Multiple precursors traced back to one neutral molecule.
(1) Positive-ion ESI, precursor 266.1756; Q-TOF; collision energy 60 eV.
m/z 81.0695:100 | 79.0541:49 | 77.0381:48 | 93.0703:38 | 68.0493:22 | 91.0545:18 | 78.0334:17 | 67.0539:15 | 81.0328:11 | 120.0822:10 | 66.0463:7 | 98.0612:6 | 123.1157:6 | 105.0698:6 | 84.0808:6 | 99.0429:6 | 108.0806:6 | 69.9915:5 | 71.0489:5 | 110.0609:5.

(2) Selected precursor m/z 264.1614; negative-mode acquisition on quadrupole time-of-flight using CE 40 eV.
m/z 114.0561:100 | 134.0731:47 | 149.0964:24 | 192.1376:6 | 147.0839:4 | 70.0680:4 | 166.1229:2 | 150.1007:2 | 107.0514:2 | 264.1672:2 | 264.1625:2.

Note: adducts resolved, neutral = 265.1683 from 266.1756 as [M+H]+, 265.1687 from 264.1614 as [M-H]-.
- Empirical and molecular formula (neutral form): C15H23NO3
- Identify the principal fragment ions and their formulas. from the [M+H]+ precursor, 93.0703 C7H9+, 81.0695 C6H9+, 79.0541 C6H7+, 77.0381 C6H5+, 68.0493 C4H6N+
- SMILES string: CC(C)=CC1C(C(=O)NC2CC(C(=O)O)C2)C1(C)C
